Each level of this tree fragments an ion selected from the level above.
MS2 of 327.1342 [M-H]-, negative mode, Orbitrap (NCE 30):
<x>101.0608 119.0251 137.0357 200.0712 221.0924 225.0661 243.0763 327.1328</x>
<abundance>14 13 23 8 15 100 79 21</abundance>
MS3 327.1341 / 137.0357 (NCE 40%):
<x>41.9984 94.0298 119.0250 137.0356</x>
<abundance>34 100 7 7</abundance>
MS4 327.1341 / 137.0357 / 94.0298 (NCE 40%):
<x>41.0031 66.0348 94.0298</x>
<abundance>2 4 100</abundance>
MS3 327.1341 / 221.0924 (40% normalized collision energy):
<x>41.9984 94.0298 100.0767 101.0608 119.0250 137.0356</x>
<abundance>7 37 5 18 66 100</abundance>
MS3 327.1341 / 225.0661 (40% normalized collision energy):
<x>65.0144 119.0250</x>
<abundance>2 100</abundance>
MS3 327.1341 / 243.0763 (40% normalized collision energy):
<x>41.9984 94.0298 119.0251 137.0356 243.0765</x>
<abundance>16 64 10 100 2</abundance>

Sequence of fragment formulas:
C18H19N2O4-, minus C12H14O2 gives C6H5N2O2-, minus CHNO gives C5H4NO-
C18H19N2O4-, minus C7H6O gives C11H13N2O3-
C18H19N2O4-, minus C5H10O2 gives C13H9N2O2-
C18H19N2O4-, minus C5H8O gives C13H11N2O3-
Question: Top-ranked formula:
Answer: C18H20N2O4
Question: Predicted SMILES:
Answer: CC(C)CC(=O)n1cc(C(N)=O)c(=O)cc1C(O)c1ccccc1
